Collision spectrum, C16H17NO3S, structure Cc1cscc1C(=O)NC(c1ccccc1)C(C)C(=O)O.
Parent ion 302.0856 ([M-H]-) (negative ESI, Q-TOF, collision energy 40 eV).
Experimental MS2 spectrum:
[73.0283 = 39 / 97.0111 = 77 / 140.0174 = 100 / 153.0239 = 3]
Ion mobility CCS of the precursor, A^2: 184.5
